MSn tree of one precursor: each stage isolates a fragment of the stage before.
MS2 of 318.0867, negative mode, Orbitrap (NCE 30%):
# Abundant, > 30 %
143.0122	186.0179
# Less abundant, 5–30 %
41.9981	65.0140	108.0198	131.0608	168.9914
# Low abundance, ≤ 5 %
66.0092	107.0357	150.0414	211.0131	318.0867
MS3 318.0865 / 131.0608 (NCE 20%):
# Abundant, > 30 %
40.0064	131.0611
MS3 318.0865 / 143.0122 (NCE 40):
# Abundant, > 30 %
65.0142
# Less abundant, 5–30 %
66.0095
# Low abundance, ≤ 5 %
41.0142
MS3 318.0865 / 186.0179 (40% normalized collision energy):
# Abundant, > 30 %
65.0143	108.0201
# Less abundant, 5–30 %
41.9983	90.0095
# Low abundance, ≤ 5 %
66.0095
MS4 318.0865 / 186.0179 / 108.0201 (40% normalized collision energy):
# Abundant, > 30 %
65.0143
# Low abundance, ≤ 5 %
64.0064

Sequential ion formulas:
C13H13ClN7O-, minus C5H6ClN5O gives C8H7N2-
C13H13ClN7O-, minus C9H9N3O gives C4H4ClN4-
C13H13ClN7O-, minus C8H8N2 gives C5H5ClN5O-
adduct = [M-H]-
formula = C13H14ClN7O
class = Diazines / Pyrazines
name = Benzamil
smiles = NC(=NCc1ccccc1)NC(=O)c1nc(Cl)c(N)nc1N
